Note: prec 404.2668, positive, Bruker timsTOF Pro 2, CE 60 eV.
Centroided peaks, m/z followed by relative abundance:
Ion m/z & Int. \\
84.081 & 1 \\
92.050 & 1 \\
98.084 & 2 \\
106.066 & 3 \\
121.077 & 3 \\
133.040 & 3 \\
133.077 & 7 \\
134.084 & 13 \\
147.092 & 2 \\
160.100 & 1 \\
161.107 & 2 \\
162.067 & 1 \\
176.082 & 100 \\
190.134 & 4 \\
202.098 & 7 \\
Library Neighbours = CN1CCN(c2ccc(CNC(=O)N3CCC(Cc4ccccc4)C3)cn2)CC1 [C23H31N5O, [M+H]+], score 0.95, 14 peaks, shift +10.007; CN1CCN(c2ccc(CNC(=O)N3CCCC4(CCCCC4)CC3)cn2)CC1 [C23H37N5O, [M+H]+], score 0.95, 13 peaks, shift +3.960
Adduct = [M+H]+
Neutral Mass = 403.2583
Candidate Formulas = C18H34FN5O4 (+0.1 ppm), C21H33N5O3 (+2.9 ppm), C13H32F3N9O2 (-8.9 ppm); 29 CHNOPSFCl formulas within 10 ppm
Formula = C21H33N5O3
Groups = tertiary amine, urea, pyridine, piperazine
Smiles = CN1CCN(c2ccc(CNC(=O)N3CCOC4(CCOCC4)CC3)cn2)CC1
